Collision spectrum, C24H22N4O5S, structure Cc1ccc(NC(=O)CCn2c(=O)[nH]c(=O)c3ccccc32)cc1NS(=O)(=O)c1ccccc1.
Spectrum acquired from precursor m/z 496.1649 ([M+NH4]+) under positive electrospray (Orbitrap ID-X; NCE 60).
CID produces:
high (> 30 %): 55.0176 [C3H3O+] / 132.0441 [C8H6NO+] / 150.0547 / 163.0499 [C8H7N2O2+] / 175.0501 [C9H7N2O2+]
mid (5–30 %): 121.0756 [C7H9N2+] / 122.0835 [C7H10N2+]
low (≤ 5 %): 217.0605 [C11H9N2O3+]
